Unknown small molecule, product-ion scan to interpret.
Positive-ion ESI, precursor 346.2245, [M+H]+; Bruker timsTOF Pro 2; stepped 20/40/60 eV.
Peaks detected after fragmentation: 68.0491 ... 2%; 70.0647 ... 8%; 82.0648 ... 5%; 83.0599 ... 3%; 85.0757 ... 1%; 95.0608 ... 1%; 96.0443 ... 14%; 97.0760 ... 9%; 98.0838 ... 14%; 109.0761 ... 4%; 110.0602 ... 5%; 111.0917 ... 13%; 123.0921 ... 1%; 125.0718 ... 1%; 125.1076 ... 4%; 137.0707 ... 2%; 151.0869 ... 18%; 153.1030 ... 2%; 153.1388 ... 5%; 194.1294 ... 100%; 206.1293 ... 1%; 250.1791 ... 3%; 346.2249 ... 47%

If [M+H]+ is correct, the neutral compound is 346.2245 - 1.0073 = 345.2172 Da.
Got 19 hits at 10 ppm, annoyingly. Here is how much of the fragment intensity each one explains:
C15H28FN5O3 -1.1 ppm, 92%
C18H27N5O2 +2.2 ppm, 91%
C16H32N3O3P -2.6 ppm, 90%
C15H31N5O2S -7.6 ppm, 90%
Coverage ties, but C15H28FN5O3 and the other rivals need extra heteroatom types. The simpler C18H27N5O2 is right (+2.2 ppm; RDBE 8).
Interpretation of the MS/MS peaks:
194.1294 C10H16N3O+, loss of C8H12N2O
151.0869 C8H11N2O+, loss of C10H17N3O
111.0917 C6H11N2+, loss of C12H17N3O2
98.0838 C5H10N2+, loss of C13H18N3O2
97.0760 C5H9N2+, loss of C13H19N3O2
96.0443 C5H6NO+, loss of C13H22N4O
70.0647 C4H8N+, loss of C14H20N4O2
Fragment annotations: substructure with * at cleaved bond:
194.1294 *CN1CCN(Cc2cc(C)no2)CC1
151.0869 *C1CCOC1c1ccnn1C
111.0917 *CN1CCN(C*)CC1
96.0443 *Cc1cc(C)no1
Result: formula C18H27N5O2, SMILES Cc1cc(CN2CCN(CC3CCOC3c3ccnn3C)CC2)on1
